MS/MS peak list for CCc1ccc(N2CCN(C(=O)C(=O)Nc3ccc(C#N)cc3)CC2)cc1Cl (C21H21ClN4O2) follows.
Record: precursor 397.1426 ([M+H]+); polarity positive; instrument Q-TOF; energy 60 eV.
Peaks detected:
103.0545; 13
117.0453; 24
117.0578; 15
118.0654; 19
119.0730; 13
130.0660; 15
132.0812; 26
147.1047; 20
152.0266; 20
153.0344; 19
154.0421; 19
160.1129; 74
166.0424; 100
181.0654; 14
182.0714; 34
Ion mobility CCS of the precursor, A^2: 211.4
